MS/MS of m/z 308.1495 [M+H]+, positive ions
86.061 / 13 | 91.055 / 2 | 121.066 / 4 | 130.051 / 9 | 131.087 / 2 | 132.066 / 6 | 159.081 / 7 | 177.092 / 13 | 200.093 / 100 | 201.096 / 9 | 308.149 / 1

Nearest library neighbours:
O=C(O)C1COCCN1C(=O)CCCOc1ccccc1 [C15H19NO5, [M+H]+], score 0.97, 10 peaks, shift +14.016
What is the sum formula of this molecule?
C16H21NO5
Report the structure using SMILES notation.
Cc1ccccc1OCCCC(=O)N1CCOCC1C(=O)O
Compound:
4-[4-(2-methylphenoxy)butanoyl]morpholine-3-carboxylic acid
Which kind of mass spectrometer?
Bruker timsTOF Pro 2
Energy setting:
20/40/60 eV combined
Collision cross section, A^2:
172.9
